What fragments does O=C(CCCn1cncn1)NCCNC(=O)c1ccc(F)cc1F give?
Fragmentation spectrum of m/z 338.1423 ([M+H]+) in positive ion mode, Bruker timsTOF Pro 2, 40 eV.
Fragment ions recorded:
s, 30-100%:
141.0154 [C7H3F2O+] 184.0579 [C9H8F2NO+]
m, 5-30%:
86.0602 [C4H8NO+]
w, 0-5%:
138.0670
Collision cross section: 172.3
